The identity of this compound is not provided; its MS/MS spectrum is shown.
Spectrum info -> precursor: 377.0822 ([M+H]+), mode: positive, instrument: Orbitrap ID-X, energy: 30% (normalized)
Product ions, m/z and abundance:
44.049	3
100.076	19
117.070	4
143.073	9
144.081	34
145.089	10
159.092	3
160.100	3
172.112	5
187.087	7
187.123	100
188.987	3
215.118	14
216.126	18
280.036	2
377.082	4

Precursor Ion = C19H19Cl2N2O2+
Formula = C19H18Cl2N2O2
Smiles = CC(Oc1ccc(Cl)cc1Cl)C(=O)NN=C1CCCc2ccccc21
